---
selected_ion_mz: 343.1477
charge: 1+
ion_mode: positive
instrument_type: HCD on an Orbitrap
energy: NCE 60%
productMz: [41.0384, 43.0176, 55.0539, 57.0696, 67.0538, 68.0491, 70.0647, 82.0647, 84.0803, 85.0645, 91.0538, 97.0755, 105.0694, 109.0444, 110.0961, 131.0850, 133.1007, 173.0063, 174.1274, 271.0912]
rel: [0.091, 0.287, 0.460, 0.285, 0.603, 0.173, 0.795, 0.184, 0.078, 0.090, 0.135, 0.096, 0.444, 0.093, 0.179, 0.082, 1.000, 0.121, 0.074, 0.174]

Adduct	[M+H]+
Formula	C16H23FN2O3S
Smiles	Cc1cc(F)ccc1S(=O)(=O)NC1CCN(C2CCOCC2)C1
